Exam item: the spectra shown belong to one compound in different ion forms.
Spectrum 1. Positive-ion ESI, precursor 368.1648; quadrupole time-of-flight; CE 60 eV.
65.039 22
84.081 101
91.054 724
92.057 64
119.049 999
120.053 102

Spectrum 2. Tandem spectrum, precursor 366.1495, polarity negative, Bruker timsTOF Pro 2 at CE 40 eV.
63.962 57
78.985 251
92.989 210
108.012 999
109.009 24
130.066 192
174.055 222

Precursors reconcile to 367.1575 from 368.1648 as [M+H]+, 367.1568 from 366.1495 as [M-H]-.
Assigned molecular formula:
C17H25N3O4S
Q: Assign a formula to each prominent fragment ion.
from the [M+H]+ precursor, 119.049 C8H7O+; 91.054 C7H7+; 84.081 C5H10N+
Q: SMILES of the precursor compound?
c1(C(=O)NCC(=O)N2CCC(N(C)S(C)(=O)=O)CC2)ccc(C)cc1
